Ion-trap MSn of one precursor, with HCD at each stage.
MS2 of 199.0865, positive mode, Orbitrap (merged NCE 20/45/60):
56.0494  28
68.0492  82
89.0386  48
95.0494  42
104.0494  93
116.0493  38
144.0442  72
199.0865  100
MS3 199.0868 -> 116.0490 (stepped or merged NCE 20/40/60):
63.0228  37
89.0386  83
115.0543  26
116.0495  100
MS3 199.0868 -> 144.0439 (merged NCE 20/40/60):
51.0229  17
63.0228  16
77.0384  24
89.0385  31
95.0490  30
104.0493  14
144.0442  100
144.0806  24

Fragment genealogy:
C12H11N2O+ -(C3H5N)-> C9H6NO+
Adduct	[M+H-H2O]+
Formula	C12H12N2O2
Smiles	CCc1[nH]c(-c2ccccc2)nc1C(=O)O
